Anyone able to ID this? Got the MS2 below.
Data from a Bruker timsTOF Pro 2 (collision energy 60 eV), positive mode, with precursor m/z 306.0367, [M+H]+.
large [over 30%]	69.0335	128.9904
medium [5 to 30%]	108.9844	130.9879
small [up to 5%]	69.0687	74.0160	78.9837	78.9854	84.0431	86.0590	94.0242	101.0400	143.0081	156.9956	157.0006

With [M+H]+ as the ion type, we get M = 306.0367 - 1.0073 = 305.0294.
Q: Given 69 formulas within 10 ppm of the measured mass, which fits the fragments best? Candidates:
C12H13ClFNO3S +1.8 ppm, 100%
C6H8F4N5O3P -2.2 ppm, 100%
C11H13FNO4PS +2.4 ppm, 100%
C10H12FN3O3S2 -3.2 ppm, 100%
C10H9F2N3O4S +4.1 ppm, 100%
In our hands C12H13ClFNO3S and C6H8F4N5O3P covered the product ions equally; we went with C12H13ClFNO3S (+1.8 ppm, RDBE 6).
Identify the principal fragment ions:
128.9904 C6H3ClF+, loss of C6H11NO3S
108.9844 C6H2Cl+, loss of C6H12FNO3S
69.0335 C4H5O+, loss of C8H9ClFNO2S
Match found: C12H13ClFNO3S / O=C(NCCS(=O)(=O)c1ccc(Cl)c(F)c1)C1CC1
